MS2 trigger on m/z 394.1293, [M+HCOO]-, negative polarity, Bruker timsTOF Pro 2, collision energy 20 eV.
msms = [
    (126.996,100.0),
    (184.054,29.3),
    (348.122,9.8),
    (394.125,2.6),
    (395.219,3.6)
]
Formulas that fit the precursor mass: C13H23N3O6S (+1.0 ppm), C16H20ClN5O2 (+1.6 ppm), C16H22F3NO2S (-3.5 ppm), C9H25ClFN7S2 (+7.3 ppm), C13H24ClN5O2S (-8.1 ppm); 71 CHNOPSFCl formulas within 10 ppm
Molecular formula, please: C16H20ClN5O2
Give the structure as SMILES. CC(CNC(=O)NCc1nnc2n1CCC2)Oc1cccc(Cl)c1
